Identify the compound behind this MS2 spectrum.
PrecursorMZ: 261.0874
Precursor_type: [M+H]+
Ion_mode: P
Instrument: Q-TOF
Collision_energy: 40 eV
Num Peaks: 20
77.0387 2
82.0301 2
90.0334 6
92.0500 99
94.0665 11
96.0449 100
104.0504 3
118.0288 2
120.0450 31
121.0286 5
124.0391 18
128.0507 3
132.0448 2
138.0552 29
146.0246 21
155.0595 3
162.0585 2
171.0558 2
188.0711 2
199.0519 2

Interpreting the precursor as [M+H]+ gives M = 261.0874 - 1.0073, i.e. 260.0801 Da.
Got 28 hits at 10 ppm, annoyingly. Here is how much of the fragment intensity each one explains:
C13H12N2O4 +1.6 ppm, 100%
C10H13FN2O5 -2.8 ppm, 91%
C8H13ClN6O2 +4.9 ppm, 91%
C7H13N6O3P +5.6 ppm, 100%
C11H9FN6O -7.9 ppm, 100%
Candidate C13H12N2O4 preferred (+1.6 ppm, RDBE 9); candidates such as C7H13N6O3P achieve the same coverage only with more heteroatom kinds.
Major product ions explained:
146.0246 C8H4NO2+, loss of C5H9NO2
138.0552 C7H8NO2+, loss of C6H5NO2
124.0391 C6H6NO2+, loss of C7H7NO2
120.0450 C7H6NO+, loss of C6H7NO3
96.0449 C5H6NO+, loss of C8H7NO3
94.0665 C6H8N+, loss of C7H5NO4
92.0500 C6H6N+, loss of C7H7NO4
With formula C13H12N2O4, the structure that explains the spectrum is Cc1cc(CC(=O)Nc2cccc(C(=O)O)c2)no1.
